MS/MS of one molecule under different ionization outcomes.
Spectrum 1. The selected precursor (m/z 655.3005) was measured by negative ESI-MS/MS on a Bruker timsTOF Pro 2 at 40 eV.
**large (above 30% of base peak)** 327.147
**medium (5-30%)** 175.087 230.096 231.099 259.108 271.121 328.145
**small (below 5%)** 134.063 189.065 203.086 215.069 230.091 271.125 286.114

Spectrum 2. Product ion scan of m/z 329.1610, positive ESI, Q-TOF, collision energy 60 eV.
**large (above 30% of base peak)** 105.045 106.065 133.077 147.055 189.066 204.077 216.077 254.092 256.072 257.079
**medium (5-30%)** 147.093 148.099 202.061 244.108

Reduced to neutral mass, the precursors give 328.1539 from 655.3005 as [2M-H]-, 328.1537 from 329.1610 as [M+H]+.
- Write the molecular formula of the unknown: C17H20N4O3
- MS2 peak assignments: from the [M+H]+ precursor, 256.072 C13H10N3O3+, 204.077 C10H10N3O2+, 189.066 C10H9N2O2+, 133.077 C8H9N2+, 105.045 C6H5N2+
- Name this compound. N-(5-ethyl-3-methyl-1,2-oxazol-4-yl)-3-methyl-6-(propan-2-yl)-[1,2]oxazolo[5,4-b]pyridine-4-carboxamide
- Top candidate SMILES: CCc1onc(C)c1NC(=O)c1cc(C(C)C)nc2onc(C)c12
